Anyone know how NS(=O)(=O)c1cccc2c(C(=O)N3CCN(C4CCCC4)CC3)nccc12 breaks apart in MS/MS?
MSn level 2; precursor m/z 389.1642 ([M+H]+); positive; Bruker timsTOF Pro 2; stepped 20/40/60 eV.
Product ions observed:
[112.1131, 6] [134.0069, 3] [161.0176, 7] [162.0042, 6] [207.0233, 22] [234.0342, 13] [235.0317, 3] [274.0658, 4] [278.0607, 44] [303.0921, 3] [304.0773, 7] [321.1030, 8] [389.1667, 100]
CCS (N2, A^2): 193.5
